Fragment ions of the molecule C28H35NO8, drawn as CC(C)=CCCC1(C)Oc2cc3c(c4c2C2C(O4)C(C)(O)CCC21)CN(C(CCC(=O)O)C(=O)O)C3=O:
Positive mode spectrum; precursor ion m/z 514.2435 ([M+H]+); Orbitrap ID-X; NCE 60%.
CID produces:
{"data": [[69.070,18,"C5H9+"],[81.070,11,"C6H9+"],[107.085,8,"C8H11+"],[109.101,11,"C8H13+"],[121.101,10,"C9H13+"],[190.050,11],[204.066,28],[216.066,30,"C12H10NO3+"],[228.066,100],[336.160,15,"C21H22NO3+"],[404.222,8,"C26H30NO3+"],[422.233,48,"C26H32NO4+"]]}
